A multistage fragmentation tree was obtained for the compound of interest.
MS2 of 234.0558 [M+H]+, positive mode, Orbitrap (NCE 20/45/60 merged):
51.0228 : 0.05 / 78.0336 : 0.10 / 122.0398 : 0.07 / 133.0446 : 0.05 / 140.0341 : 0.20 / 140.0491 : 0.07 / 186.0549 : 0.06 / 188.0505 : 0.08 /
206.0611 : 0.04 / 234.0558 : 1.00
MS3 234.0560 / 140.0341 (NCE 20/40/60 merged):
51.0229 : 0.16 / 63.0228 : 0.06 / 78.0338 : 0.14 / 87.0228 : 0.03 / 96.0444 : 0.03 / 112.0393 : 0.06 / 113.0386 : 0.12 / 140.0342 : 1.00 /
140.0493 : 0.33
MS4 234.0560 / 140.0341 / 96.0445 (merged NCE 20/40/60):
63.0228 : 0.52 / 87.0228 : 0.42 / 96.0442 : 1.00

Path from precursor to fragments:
C12H9FNO3+, minus C6H3F gives C6H6NO3+, minus CO2 gives C5H6NO+
Anyone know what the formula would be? C12H8FNO3. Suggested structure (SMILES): c1ccc(F)c(-n2cc(C(=O)O)ccc2=O)c1.
